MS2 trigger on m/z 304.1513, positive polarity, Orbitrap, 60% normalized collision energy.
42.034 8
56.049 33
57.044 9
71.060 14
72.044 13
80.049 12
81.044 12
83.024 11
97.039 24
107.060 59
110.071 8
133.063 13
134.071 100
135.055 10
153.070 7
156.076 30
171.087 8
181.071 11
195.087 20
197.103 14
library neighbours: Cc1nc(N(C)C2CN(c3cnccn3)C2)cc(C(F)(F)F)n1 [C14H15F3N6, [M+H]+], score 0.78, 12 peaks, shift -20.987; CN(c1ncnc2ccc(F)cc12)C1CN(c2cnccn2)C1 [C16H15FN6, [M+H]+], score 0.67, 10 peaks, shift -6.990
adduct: [M+H]+
formula: C13H17N7O2
fragments: 197.103 C8H13N4O2+; 195.087 C8H11N4O2+; 134.071 C7H8N3+; 133.063 C7H7N3+; 107.060 C6H7N2+; 81.044 C4H5N2+; 56.049 C3H6N+; 42.034 C2H4N+
smiles: COc1nc(OC)nc(N(C)C2CN(c3cnccn3)C2)n1
